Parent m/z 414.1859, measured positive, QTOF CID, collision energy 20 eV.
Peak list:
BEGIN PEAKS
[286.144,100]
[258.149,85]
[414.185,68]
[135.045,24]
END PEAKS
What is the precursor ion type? [M+H]+
Possible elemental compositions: C22H27N3O3S (+3.2 ppm), C15H29F5NO4P (+7.7 ppm), C13H29Cl2N9O2 (-8.5 ppm); 111 CHNOPSFCl formulas within 10 ppm
What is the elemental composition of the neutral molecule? C22H27N3O3S
Major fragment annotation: 286.144 C17H20NO3+, 258.149 C16H20NO2+, 135.045 C8H7O2+
Which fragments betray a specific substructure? 135.045 = methylenedioxybenzyl or methoxybenzoyl
Please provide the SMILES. COc1ccccc1C(=O)N1C(C(=O)Nc2nc(C)c(C)s2)CC2CCCCC21
Structure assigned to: N-(4,5-dimethyl-1,3-thiazol-2-yl)-1-(2-methoxybenzoyl)-octahydro-1H-indole-2-carboxamide
